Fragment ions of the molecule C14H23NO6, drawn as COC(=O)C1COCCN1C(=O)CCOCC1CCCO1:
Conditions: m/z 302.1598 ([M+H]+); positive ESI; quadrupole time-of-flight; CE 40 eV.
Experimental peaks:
86.0602 100
144.0658 41
146.0819 38
112.0397 29
200.0923 27
85.0656 26
84.0447 9
140.0718 5
Collision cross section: 167.8
